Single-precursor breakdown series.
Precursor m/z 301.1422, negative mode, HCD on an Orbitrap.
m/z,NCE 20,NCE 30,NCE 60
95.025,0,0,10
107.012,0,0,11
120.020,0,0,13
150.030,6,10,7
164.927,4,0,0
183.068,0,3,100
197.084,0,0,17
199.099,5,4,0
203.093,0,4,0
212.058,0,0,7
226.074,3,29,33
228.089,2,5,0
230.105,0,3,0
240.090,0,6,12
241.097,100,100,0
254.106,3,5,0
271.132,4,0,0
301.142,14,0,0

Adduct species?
[M-H]-
Propose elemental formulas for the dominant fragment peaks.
240.090 C12H10N5O-, 226.074 C11H8N5O-, 120.020 C5H2N3O-
What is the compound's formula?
C14H18N6O2
Resolved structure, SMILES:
CCn1nccc1CN(CCO)c1ncnc2onc(C)c12
